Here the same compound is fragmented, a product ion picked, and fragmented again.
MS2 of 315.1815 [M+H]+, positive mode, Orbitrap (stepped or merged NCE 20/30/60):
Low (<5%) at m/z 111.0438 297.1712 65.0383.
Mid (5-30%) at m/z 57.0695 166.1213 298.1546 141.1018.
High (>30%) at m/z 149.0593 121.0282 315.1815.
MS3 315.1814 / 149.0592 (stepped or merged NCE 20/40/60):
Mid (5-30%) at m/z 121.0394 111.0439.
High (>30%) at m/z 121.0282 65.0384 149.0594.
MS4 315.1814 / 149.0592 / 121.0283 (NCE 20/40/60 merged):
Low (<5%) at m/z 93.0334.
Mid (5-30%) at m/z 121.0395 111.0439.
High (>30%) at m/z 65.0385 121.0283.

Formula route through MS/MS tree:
C17H23N4O2+, minus C8H14N4 gives C9H9O2+, minus C2H4 gives C7H5O2+
- What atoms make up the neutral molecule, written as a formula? C17H22N4O2
- Output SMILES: CCOc1ccc(C(=O)NCc2cc(C)nc(N(C)C)n2)cc1
